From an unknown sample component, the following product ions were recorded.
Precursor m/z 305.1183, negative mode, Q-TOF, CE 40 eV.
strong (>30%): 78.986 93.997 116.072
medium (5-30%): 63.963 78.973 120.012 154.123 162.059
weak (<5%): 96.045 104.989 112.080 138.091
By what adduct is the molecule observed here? [M-H]-
MONOISOTOPIC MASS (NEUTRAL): 306.1249
Interpret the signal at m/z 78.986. CH3O2S-
Give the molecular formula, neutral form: C12H22N2O5S
How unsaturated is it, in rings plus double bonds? 3
Which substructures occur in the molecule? carboxylic acid, amide, sulfonamide, piperidine
Best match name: 2-[1-(1-methanesulfonylpiperidin-4-yl)-N-(propan-2-yl)formamido]acetic acid
What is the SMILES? CC(C)N(CC(=O)O)C(=O)C1CCN(S(C)(=O)=O)CC1
